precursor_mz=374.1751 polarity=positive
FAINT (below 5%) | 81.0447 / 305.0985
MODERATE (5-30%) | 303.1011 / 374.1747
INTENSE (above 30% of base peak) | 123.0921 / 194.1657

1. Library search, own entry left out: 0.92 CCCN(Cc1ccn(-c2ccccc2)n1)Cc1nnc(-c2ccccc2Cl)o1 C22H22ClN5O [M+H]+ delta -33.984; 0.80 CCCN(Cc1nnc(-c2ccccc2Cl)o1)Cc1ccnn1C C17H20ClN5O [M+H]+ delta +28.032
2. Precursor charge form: [M+H]+
3. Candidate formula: C19H24ClN5O
4. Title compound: {[5-(2-chlorophenyl)-1,3,4-oxadiazol-2-yl]methyl}({[1-(propan-2-yl)-1H-pyrazol-3-yl]methyl})propylamine
5. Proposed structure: CCCN(Cc1ccn(C(C)C)n1)Cc1nnc(-c2ccccc2Cl)o1
6. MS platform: Bruker timsTOF Pro 2
7. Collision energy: 20 eV
8. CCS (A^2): 191.4
